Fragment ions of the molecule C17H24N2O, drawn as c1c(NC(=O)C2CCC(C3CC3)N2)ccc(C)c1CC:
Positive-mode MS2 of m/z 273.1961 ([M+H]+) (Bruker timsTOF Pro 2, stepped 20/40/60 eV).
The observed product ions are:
67.055, 3 <C5H7+>;
68.051, 3 <C4H6N+>;
77.040, 5 <C6H5+>;
82.066, 3 <C5H8N+>;
91.055, 7 <C7H7+>;
93.071, 8 <C7H9+>;
108.081, 5 <C7H10N+>;
110.097, 100 <C7H12N+>;
273.197, 18 <C17H25N2O+>
